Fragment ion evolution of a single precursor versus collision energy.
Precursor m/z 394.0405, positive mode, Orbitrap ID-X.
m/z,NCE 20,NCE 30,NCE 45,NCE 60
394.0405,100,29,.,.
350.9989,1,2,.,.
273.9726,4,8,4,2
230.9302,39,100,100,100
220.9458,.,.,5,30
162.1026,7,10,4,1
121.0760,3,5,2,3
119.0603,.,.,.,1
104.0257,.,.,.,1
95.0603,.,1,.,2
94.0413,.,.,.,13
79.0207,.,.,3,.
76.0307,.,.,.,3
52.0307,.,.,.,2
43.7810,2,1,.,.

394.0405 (C16H17IN3O+) dominates at low energy and 230.9302 (C7H4IO+) at high energy.
ADDUCT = [M+H]+
FRAGMENTS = 230.9302 C7H4IO+; 162.1026 C9H12N3+
FORMULA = C16H16IN3O
SMILES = O=C(c1cccc(I)c1)N1CCN(c2ccccn2)CC1
